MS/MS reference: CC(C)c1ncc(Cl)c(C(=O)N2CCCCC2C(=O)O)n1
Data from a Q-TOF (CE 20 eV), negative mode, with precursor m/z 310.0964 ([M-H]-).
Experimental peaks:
	(155.038) 1.00 <C7H8ClN2->
	(202.134) 0.06 <C12H16N3->
	(238.111) 0.10 <C12H17ClN3->
	(310.096) 0.23 <C14H17ClN3O3->
